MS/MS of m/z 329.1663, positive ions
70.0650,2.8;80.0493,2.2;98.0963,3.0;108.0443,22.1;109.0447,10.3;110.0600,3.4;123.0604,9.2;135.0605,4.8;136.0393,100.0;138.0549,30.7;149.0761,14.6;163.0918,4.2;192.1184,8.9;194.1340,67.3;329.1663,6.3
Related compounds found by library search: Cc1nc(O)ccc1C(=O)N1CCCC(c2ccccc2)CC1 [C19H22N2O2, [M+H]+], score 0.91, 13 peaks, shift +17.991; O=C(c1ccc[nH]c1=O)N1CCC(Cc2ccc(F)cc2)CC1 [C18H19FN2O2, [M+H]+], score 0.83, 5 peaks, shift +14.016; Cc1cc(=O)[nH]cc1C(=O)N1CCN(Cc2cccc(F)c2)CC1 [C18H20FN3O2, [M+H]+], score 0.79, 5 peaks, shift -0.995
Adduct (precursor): [M+H]+
Calculate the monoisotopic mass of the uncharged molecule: 328.1587
What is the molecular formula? C19H21FN2O2
Can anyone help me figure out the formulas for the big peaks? 194.1340 C12H17FN+; 149.0761 C10H10F+; 138.0549 C7H8NO2+; 136.0393 C7H6NO2+; 108.0443 C6H6NO+
Double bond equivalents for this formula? 10
Functional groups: amide, benzene ring, pyridine, aryl fluoride
Deduced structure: Cc1cc(=O)[nH]cc1C(=O)N1CCCC(c2ccc(F)cc2)CC1
Which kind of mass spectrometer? Orbitrap ID-X
Which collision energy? 45% (normalized)
